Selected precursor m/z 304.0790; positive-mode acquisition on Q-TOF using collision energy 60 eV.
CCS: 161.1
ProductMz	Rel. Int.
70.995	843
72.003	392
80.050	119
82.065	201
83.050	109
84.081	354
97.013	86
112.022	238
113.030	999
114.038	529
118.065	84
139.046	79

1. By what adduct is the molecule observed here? [M+H]+
2. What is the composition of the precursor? C11H18N3O3S2+
3. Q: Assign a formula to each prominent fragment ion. 114.038 C5H8NS+; 113.030 C5H7NS+; 112.022 C5H6NS+; 84.081 C5H10N+; 82.065 C5H8N+
4. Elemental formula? C11H17N3O3S2
5. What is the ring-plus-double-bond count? 5
6. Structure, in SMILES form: Cc1nc(C)c(S(=O)(=O)N2CC(C)C(C(N)=O)C2)s1
